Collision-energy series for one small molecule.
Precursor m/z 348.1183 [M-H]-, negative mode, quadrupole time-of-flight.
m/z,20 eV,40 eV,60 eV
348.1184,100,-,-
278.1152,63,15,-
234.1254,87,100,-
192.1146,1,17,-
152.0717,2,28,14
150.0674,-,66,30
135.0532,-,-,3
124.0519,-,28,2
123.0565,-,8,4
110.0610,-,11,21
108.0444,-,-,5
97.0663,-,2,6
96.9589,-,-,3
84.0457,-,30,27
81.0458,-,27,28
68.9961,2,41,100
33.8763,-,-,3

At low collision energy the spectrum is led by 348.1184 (C14H17F3N3O4-); at high energy, 68.9961 (CF3-) takes over.
fragments	278.1152 C13H16N3O4-; 192.1146 C10H14N3O-; 152.0717 C8H10NO2-; 150.0674 C7H8N3O-; 124.0519 C5H6N3O-; 110.0610 C6H8NO-; 84.0457 C4H6NO-; 81.0458 C4H5N2-
formula	C14H18F3N3O4
smiles	FC(F)(F)C(C)(O)C1CCN(C(=O)c2c(C(=O)O)cnn2C)CC1
